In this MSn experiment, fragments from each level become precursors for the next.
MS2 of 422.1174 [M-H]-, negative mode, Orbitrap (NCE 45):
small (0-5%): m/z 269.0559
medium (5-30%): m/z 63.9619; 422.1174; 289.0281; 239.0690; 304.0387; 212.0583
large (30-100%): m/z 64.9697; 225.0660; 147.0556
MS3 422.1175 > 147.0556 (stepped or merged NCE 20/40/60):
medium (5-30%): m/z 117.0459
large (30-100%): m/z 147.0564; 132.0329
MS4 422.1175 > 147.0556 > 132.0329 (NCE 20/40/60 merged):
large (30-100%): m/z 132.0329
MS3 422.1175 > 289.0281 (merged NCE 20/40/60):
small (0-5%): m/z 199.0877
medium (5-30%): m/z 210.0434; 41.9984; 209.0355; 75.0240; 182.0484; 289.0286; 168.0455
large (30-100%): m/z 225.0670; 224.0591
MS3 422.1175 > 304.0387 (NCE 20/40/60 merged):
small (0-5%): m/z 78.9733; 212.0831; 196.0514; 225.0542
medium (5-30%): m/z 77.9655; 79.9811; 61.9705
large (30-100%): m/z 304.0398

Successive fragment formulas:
C22H20N3O4S- -(C9H11N)-> C13H9N2O4S-
C22H20N3O4S- -(C9H10)-> C13H10N3O4S-
Q: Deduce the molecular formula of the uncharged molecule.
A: C22H21N3O4S
Q: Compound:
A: N-(3,4-dimethylbenzyl)-11-methyl-10-oxo-10,11-dihydropyrido[3,2-b][1,4]benzoxazepine-8-sulfonamide
Q: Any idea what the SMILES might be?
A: Cc1ccc(CNS(=O)(=O)c2ccc3c(c2)C(=O)N(C)c2ncccc2O3)cc1C
